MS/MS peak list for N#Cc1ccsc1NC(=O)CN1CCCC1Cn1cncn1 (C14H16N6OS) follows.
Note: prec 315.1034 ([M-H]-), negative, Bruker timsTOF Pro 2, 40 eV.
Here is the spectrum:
mass = [68.026, 89.015, 95.992, 121.995, 164.004, 192.026, 204.026, 232.055, 246.071, 315.103]
rel = [100, 13, 4, 84, 11, 3, 4, 21, 14, 10]
Ion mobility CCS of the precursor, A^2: 172.1
